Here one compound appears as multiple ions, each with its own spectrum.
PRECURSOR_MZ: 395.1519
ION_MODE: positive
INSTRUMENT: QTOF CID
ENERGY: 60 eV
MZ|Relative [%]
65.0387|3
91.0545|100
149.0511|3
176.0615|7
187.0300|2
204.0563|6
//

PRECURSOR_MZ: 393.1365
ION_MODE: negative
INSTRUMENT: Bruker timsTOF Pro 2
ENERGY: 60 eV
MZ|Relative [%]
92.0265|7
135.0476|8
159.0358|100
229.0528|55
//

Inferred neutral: 394.1446 from 395.1519 as [M+H]+; 394.1438 from 393.1365 as [M-H]-
Deduce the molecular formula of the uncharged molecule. C21H19FN4O3
What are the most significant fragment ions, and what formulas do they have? from the [M+H]+ precursor, 91.0545 C7H7+
Putative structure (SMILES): O=c1c2cnn(-c3ccc(F)cc3)c2ncn1CC(O)COCc1ccccc1
